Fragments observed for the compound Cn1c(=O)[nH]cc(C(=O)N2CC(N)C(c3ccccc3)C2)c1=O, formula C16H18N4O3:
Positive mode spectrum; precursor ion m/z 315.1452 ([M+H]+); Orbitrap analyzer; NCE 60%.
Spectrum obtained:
68.997(42), 91.054(23), 108.055(14), 117.070(30), 128.062(34), 129.070(100), 146.096(47).
